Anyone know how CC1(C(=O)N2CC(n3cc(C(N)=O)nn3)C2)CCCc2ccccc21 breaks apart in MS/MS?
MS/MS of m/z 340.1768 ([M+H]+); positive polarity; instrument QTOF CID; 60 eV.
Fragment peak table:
DOMINANT (>30%):
91.055 [C7H7+], 105.071 [C8H9+], 117.070 [C9H9+], 130.078 [C10H10+], 145.102 [C11H13+]
INTERMEDIATE (5-30%):
103.055 [C8H7+], 115.055 [C9H7+], 116.063 [C9H8+], 128.063 [C10H8+], 129.071 [C10H9+], 143.086 [C11H11+]
MINOR (<5%):
79.054 [C6H7+]
